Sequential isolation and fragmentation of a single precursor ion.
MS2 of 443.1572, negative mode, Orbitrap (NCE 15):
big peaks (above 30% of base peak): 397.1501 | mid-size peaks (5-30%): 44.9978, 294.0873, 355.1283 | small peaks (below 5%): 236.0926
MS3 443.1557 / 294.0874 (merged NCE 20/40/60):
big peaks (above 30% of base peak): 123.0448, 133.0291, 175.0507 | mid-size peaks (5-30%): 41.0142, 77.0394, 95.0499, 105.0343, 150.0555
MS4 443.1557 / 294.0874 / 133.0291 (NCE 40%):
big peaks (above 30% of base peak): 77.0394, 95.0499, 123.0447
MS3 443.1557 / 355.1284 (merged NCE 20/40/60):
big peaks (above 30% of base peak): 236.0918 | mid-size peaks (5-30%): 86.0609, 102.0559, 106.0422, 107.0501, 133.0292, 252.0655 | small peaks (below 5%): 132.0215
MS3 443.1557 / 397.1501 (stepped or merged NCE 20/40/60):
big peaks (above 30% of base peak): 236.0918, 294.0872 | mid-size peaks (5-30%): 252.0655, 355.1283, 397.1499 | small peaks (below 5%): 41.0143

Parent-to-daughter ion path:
C21H23N4O7-, minus C5H11NO4 gives C16H12N3O3-, minus C8H7N3O gives C8H5O2-
C21H23N4O7-, minus CH2O2 gives C20H21N4O5-
adduct	[M+HCOO]-
formula	C20H22N4O5
class	Depsides and depsidones
name	Camostat Mesilate
smiles	CN(C)C(=O)COC(=O)Cc1ccc(OC(=O)c2ccc(N=C(N)N)cc2)cc1
